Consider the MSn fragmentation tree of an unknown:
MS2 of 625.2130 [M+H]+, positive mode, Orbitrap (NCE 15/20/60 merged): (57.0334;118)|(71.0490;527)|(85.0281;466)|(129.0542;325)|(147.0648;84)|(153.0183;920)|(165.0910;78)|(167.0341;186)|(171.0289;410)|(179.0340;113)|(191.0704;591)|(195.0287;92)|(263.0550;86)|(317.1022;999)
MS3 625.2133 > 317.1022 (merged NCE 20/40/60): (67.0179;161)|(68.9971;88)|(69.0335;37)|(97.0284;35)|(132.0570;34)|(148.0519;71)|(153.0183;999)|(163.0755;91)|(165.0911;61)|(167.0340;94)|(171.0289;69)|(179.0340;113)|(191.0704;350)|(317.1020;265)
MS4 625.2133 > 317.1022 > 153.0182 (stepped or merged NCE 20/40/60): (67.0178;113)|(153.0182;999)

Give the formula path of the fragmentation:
C29H37O15+ -(C12H20O9)-> C17H17O6+ -(C10H12O2)-> C7H5O4+
{"formula": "C29H36O15", "class": "Phenylpropanoids and polyketides > Flavonoids > Flavonoid glycosides", "name": "Hesperidin methylchalcone", "smiles": "COc1ccc(C=CC(=O)c2c(O)cc(OC3OC(COC4OC(C)C(O)C(O)C4O)C(O)C(O)C3O)cc2OC)cc1O"}
